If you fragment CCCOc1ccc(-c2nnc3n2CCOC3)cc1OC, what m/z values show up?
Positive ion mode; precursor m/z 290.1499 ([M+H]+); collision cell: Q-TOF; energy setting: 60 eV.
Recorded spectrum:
107.036[0.27] / 135.032[1.00] / 148.040[0.42] / 150.056[0.63] / 189.054[0.20] / 205.085[0.23] / 233.080[0.27] (C11H11N3O3+) / 246.087[0.13] (C12H12N3O3+)
